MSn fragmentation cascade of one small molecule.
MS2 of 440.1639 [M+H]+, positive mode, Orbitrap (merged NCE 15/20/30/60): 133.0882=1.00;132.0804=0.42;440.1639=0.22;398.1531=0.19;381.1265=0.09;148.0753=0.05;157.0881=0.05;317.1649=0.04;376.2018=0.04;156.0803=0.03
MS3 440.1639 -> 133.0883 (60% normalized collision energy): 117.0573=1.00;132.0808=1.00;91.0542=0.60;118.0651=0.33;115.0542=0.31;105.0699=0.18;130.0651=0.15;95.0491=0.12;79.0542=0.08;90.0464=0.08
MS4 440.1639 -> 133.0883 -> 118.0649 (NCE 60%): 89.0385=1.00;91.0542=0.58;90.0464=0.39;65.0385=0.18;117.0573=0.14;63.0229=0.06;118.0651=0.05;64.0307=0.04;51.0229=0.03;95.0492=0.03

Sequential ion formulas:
C23H26N3O4S+ -(C14H15N2O4S)-> C9H11N+ -(CH3)-> C8H8N+
Formula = C23H25N3O4S
Smiles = CCc1noc(NC(C)=O)c1-c1ccc(C)c(S(=O)(=O)N2CCCc3ccccc32)c1
Name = N-{3-ETHYL-4-[4-METHYL-3-(1,2,3,4-TETRAHYDROQUINOLINE-1-SULFONYL)PHENYL]-1,2-OXAZOL-5-YL}ACETAMIDE
